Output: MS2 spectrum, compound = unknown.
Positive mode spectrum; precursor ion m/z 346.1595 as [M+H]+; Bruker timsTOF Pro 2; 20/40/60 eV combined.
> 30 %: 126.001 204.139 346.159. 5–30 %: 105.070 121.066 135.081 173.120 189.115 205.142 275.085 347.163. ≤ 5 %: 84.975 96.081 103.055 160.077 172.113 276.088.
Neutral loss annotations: C4H9N (pyrrolidine) to 275.085
Give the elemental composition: C18H23N3O2S
Which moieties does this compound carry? amide, methoxy, tertiary amine, benzene ring, pyrrolidine
Suggested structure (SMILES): COc1ccc(C(CN2CCCC2)NC(=O)c2csnc2C)cc1
